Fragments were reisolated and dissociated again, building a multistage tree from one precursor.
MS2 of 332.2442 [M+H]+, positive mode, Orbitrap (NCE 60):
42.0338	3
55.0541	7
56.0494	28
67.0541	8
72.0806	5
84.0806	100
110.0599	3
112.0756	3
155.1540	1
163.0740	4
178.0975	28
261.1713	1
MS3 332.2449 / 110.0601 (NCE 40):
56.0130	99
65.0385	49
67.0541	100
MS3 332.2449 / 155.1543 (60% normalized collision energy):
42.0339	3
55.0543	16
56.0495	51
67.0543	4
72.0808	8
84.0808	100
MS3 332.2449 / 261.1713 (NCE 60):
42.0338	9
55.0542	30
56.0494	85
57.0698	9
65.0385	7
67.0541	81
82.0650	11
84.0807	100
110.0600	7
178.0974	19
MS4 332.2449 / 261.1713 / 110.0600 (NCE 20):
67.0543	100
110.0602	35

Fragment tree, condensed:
C18H30N5O+, minus C12H22N4 gives C6H8NO+
C18H30N5O+, minus C9H11N3O gives C9H19N2+
C18H30N5O+, minus C4H9N gives C14H21N4O+, minus C8H13N3 gives C6H8NO+
{"formula": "C18H29N5O", "smiles": "CC(C)(C)c1ncc(NC(=O)N2CCCC(N3CCCC3)C2)cn1"}
